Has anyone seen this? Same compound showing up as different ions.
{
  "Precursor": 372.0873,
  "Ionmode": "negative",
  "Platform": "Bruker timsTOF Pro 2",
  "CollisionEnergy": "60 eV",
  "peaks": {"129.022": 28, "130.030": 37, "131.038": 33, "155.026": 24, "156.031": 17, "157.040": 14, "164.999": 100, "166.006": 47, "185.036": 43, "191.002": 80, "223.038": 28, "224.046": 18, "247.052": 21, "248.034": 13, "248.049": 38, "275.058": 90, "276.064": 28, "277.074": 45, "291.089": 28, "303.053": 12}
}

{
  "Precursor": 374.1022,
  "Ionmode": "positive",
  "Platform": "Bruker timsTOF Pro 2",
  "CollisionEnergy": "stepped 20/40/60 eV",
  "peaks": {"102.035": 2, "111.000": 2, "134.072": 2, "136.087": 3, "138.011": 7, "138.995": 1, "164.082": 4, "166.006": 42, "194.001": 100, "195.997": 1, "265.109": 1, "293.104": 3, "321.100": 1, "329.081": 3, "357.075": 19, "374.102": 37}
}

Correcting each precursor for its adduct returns 373.0946 from 372.0873 as [M-H]-; 373.0949 from 374.1022 as [M+H]+.
formula	C17H16ClN5O3
fragments	from the [M-H]- precursor, 277.074 C15H9N4O2-; 275.058 C15H7N4O2-; 191.002 C9H4ClN2O-; 185.036 C10H5N2O2-; 130.030 C8H4NO-
smiles	Cn1ncc2c1CCN(C(=O)c1cc3c(cc1Cl)NC(=O)C3)C2C(N)=O
